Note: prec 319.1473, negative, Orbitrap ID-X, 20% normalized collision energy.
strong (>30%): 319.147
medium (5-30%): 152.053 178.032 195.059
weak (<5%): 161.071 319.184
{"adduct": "[M-H]-", "formula": "C17H24N2O2S", "fragments": "195.059 C9H11N2OS-; 178.032 C9H8NOS-; 152.053 C8H10NS-", "rdbe": "7", "smiles": "NC(=O)c1c(NC(=O)CCC2CCCC2)sc2c1CCCC2"}
